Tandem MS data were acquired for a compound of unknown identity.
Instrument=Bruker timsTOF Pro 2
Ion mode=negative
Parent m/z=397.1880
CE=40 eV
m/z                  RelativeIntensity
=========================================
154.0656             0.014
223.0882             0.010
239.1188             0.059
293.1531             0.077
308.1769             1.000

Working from [M+HCOO]-: M = 397.1880 - 44.9982 = 352.1898 Da.
37 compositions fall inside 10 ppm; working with C20H24N4O2 (-0.4 ppm; RDBE 11).
With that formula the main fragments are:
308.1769 C19H22N3O-, loss of C2H3NO3
239.1188 C15H15N2O-, loss of C6H10N2O3
What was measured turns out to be C1CCN(C(N)=O)CC1C(=O)NC(C)c1ccc(-c2cccnc2)cc1, i.e. C20H24N4O2.
